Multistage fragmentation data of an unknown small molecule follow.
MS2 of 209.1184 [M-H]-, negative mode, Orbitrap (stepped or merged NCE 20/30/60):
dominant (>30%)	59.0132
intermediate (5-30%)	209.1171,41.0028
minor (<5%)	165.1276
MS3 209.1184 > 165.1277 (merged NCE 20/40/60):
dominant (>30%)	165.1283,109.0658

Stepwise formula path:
C12H17O3- -(CO2)-> C11H17O-
formula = C12H18O3
class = Fatty Acyls
np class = Fatty acids / Octadecanoids / Jasmonic acids
smiles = CCC=CCC1C(=O)CCC1CC(=O)O
name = Jasmonic acid
